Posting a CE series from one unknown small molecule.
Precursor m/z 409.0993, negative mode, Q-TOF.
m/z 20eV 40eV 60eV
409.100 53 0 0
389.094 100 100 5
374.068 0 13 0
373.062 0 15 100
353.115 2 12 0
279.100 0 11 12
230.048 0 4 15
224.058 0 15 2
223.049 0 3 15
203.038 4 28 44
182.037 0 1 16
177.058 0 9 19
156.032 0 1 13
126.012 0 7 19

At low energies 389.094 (C20H14ClN6O-) dominates the spectrum; 373.062 (C19H10ClN6O-) does so at high energies.
How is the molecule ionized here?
[M-H]-
What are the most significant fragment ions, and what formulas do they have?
389.094 C20H14ClN6O-, 374.068 C19H11ClN6O-, 373.062 C19H10ClN6O-, 353.115 C20H13N6O-, 279.100 C14H11N6O-, 203.038 C9H4FN4O-, 177.058 C8H6FN4-
What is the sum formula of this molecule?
C20H16ClFN6O
Resolved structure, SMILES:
CCc1c(C(=O)Nc2cc(-c3nc[nH]n3)ccc2F)cnn1-c1cccc(Cl)c1
